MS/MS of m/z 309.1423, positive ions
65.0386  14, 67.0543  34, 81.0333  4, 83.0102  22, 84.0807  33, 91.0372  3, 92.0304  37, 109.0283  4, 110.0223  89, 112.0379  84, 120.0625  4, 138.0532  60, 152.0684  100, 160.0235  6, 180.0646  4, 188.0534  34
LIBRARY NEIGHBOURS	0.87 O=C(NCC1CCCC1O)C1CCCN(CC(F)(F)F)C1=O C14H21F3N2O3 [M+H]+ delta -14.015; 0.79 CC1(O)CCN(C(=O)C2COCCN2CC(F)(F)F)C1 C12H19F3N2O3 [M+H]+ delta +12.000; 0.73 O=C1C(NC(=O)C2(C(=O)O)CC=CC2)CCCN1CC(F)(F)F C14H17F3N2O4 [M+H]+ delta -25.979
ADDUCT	[M+H]+
FORMULA	C13H19F3N2O3
RDBE	4
SMILES	CC1(O)CC(NC(=O)C2CCCN(CC(F)(F)F)C2=O)C1
INSTRUMENT	Bruker timsTOF Pro 2
COLLISION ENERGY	60 eV
CCS	165.6
